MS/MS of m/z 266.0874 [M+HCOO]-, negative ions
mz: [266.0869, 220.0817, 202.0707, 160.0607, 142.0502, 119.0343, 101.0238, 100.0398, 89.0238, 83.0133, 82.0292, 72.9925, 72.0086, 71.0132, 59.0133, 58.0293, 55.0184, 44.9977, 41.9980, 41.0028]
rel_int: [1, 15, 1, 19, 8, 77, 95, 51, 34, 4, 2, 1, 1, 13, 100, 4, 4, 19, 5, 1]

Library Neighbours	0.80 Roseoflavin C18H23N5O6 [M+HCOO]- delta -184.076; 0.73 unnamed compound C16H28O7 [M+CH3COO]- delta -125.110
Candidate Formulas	C7H10F3N5 (+1.7 ppm), C9H16FNO2S (+2.8 ppm), C8H15NO6 (-3.3 ppm)
Formula	C8H15NO6
Diagnostic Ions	41.9980 = cyanate
Class	Organooxygen compounds
Groups	amide, aldehyde, alcohol
Smiles	CC(=O)NC(C=O)C(O)C(O)C(O)CO
Reported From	Phaseolus vulgaris, Homo sapiens
Instrument	Orbitrap ID-X
Collision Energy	NCE 15/20/60 merged
